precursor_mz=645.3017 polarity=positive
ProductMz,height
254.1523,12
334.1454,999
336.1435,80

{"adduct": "[2M+Na]+", "formula": "C16H25NO3S", "fragments": "334.1454 C16H25NNaO3S+", "smiles": "CCC(CC)N(C(=O)C(C)S(C)(=O)=O)c1cccc(C)c1", "instrument": "Bruker timsTOF Pro 2", "collision_energy": "stepped 20/40/60 eV", "ccs": "257.9"}
